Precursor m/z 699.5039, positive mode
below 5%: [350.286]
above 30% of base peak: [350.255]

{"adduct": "[2M+H]+", "neutral_mass": "349.2478", "formula": "C18H31N5O2", "instrument": "Bruker timsTOF Pro 2", "collision_energy": "20 eV", "ccs": "268.5"}
